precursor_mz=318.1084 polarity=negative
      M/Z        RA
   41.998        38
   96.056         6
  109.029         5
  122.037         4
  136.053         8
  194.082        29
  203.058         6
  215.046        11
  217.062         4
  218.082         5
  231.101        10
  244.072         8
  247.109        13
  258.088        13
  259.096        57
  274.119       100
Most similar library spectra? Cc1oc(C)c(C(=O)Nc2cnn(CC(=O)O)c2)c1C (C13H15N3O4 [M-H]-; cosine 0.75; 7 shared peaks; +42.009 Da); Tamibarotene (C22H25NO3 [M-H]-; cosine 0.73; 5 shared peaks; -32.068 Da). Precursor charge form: [M-H]-. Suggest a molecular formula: C15H17N3O5. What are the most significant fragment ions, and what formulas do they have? 274.119 C14H16N3O3-, 258.088 C13H12N3O3-, 244.072 C12H10N3O3-, 194.082 C10H12NO3-, 41.998 CNO-. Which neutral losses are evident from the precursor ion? CO2 (carbon dioxide) to 274.119, C2H4O2 (acetic acid) to 258.088. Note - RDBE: 9. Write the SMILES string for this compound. COc1cc(C(=O)Nc2cnn(CC(=O)O)c2)cc(OC)c1C. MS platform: Orbitrap ID-X. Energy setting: NCE 30.
